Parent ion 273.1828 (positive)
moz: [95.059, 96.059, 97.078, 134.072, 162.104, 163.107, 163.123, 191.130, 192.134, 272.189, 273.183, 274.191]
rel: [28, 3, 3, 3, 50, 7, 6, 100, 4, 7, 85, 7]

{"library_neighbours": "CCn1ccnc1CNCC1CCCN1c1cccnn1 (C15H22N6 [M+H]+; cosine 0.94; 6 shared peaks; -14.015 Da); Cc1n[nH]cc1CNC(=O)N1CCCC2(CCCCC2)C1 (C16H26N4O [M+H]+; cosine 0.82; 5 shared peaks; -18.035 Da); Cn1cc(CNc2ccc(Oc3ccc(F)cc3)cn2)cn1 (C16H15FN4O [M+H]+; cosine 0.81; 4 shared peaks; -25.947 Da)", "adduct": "[M+H]+", "formula": "C14H20N6", "fragments": "191.130 C10H15N4+; 163.123 C10H15N2+; 162.104 C9H12N3+; 97.078 C5H9N2+; 95.059 C5H7N2+", "rdbe": "8", "smiles": "Cn1ccnc1CNCC1CCCN1c1cccnn1", "instrument": "Bruker timsTOF Pro 2", "collision_energy": "20 eV", "ccs": "159.2"}
